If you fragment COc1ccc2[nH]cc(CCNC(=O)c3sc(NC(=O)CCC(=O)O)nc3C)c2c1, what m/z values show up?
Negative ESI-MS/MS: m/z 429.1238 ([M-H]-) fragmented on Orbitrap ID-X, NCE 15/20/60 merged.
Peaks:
- >30%: 98.024 [C4H4NO2-]	271.108	113.017 [C4H5N2S-]
- 5-30%: 157.007	385.133 [C19H21N4O3S-]
- <5%: 41.014	70.995	86.006	129.996
